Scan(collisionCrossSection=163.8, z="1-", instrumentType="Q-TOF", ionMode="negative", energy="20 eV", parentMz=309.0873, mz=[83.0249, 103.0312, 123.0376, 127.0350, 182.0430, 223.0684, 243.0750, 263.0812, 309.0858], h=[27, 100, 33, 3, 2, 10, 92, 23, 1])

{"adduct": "[M+HCOO]-", "neutral_mass": "264.0886", "precursor_ion": "C12H13F4N2O3-", "fragments": "263.0812 C11H11F4N2O-; 243.0750 C11H10F3N2O-; 123.0376 C3H5F2N2O-; 103.0312 C3H4FN2O-; 83.0249 C3H3N2O-", "neutral_losses": "CH2O2 (formic acid from the adduct) to 263.0812", "formula": "C11H12F4N2O", "rdbe": "5", "groups": "urea, benzene ring, aryl fluoride", "smiles": "c1c(CCNC(=O)NCC(F)F)ccc(F)c1F"}
